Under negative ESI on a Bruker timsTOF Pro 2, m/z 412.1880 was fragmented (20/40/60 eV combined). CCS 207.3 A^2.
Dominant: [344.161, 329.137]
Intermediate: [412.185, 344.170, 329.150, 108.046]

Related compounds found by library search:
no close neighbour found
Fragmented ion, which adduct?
[M-H]-
Exact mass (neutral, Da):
413.1951
Which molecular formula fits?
C22H27N3O5
Fragment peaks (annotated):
344.161 C18H22N3O4-, 329.150 C18H21N2O4-, 108.046 C6H6NO-
Inferred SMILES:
CCOc1ccccc1C(=O)N1CCC(NC(=O)CN(C)C(=O)c2ccco2)CC1
